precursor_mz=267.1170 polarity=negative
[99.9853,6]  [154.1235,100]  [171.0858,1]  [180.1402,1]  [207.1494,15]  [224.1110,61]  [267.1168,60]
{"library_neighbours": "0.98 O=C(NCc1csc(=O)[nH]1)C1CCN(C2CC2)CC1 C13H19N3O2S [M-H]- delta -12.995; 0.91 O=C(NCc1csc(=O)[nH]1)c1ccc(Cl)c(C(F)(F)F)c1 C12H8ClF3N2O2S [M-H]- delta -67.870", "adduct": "[M-H]-", "formula": "C13H20N2O2S", "fragments": "154.1235 C9H16NO-, 99.9853 C3H2NOS-", "smiles": "CC(C)(C)C1CC(C(=O)NCc2csc(=O)[nH]2)C1", "name": "3-tert-butyl-N-[(2-oxo-2,3-dihydro-1,3-thiazol-4-yl)methyl]cyclobutane-1-carboxamide", "instrument": "Bruker timsTOF Pro 2", "collision_energy": "20 eV", "ccs": "185.8"}
